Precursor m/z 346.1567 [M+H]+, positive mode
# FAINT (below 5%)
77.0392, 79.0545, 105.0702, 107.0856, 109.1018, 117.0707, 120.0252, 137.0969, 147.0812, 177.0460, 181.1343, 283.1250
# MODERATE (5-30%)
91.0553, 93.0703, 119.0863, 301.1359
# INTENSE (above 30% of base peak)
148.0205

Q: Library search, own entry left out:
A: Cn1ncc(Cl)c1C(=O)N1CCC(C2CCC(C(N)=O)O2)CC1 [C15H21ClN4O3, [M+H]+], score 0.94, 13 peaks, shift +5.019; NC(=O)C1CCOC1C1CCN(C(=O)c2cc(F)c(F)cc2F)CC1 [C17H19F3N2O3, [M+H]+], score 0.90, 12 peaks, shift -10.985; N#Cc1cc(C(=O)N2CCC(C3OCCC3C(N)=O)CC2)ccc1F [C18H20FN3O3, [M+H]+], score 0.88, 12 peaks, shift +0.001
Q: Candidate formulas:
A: C18H20FN3O3 (+1.6 ppm), C15H25Cl2N5 (+2.1 ppm), C14H29Cl2NO4 (+6.0 ppm), C15H30Cl2FNS (+9.9 ppm); 59 CHNOPSFCl formulas within 10 ppm
Q: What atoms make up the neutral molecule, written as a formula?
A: C18H20FN3O3
Q: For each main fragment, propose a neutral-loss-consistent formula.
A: 301.1359 C17H18FN2O2+; 177.0460 C9H6FN2O+; 148.0205 C8H3FNO+; 120.0252 C7H3FN+; 93.0703 C7H9+
Q: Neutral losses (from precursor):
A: CH3NO (formamide (or NH3 + CO)) to 301.1359
Q: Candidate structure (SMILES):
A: N#Cc1cc(C(=O)N2CCC(C3CCC(C(N)=O)O3)CC2)ccc1F
Q: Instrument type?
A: Bruker timsTOF Pro 2
Q: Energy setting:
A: 40 eV
Q: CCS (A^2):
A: 178.9
